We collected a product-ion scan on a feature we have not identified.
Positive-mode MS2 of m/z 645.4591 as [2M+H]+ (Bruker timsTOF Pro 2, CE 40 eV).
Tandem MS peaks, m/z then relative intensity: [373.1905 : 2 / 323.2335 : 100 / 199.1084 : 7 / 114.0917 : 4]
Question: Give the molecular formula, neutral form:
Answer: C18H30N2O3
Question: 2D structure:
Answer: C1COCCC1C1CC(=O)N(CC2CCCC(C)C2C)C(=O)N1
